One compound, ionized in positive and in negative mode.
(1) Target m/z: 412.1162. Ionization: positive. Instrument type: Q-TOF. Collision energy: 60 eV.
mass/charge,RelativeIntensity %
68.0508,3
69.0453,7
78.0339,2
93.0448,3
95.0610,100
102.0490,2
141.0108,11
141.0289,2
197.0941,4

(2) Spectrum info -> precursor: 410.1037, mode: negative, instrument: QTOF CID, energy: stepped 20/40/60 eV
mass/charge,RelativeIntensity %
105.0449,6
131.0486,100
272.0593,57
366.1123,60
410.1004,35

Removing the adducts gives 411.1089 from 412.1162 as [M+H]+, 411.1110 from 410.1037 as [M-H]-.
Give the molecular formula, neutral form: C20H18ClN5O3. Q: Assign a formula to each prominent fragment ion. from the [M+H]+ precursor, 141.0108 C7H6ClO+; 95.0610 C5H7N2+; 93.0448 C5H5N2+; 69.0453 C3H5N2+. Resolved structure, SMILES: O=C(O)c1n[nH]c2ccc(NCc3ccc(OCCn4ccnc4)c(Cl)c3)cc12.
